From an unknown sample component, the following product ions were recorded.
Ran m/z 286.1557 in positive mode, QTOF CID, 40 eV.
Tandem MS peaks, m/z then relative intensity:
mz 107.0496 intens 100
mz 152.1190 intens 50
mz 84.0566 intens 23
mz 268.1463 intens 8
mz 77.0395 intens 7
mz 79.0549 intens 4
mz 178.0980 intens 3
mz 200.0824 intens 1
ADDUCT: [M+H]+
FORMULA: C16H19N3O2
SMILES: C(C(=O)Nc1cc(C2CCCC2)[nH]n1)c1cccc(O)c1
